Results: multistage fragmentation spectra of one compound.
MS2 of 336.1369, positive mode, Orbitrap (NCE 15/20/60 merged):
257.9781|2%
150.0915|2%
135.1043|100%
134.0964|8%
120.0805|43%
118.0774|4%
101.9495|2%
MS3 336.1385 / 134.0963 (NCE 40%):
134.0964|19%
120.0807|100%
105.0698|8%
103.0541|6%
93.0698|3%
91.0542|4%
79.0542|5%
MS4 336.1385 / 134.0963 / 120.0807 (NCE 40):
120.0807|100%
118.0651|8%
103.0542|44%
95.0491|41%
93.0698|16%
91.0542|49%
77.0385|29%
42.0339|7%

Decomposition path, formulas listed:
C16H22N3O3S+, minus C7H10N2O3S gives C9H12N+, minus CH2 gives C8H10N+
Q: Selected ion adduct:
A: [M+H]+
Q: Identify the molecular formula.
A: C16H21N3O3S
Q: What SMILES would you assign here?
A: c1(C)cccc(N(C)S(=O)(=O)c2cc(C(=O)NC)n(C)c2)c1C
